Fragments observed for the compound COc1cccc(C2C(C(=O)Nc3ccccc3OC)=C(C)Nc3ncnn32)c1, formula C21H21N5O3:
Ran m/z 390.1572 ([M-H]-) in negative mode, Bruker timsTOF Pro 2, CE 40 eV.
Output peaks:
peak_mz RelativeIntensity
268.097 11
267.089 17
253.073 24
251.059 3
241.110 33
226.086 9
225.079 6
211.063 11
133.052 100
107.050 2
107.036 3
97.051 3
Ion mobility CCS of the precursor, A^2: 193.5
